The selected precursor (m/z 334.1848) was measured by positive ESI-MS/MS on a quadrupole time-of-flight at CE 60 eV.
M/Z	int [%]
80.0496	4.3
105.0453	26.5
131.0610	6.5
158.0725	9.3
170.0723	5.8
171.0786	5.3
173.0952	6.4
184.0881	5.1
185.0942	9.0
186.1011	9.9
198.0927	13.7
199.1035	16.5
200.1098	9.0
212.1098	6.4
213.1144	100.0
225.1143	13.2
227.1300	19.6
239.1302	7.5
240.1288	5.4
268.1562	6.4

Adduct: [M+H]+
Formula: C17H21F2N5
Fragments: 227.1300 C13H15N4+; 225.1143 C13H13N4+; 213.1144 C12H13N4+; 186.1011 C11H12N3+; 105.0453 C6H5N2+
Smiles: CCc1cc(N2CCN(CC(F)F)CC2)nc(-c2ccncc2)n1
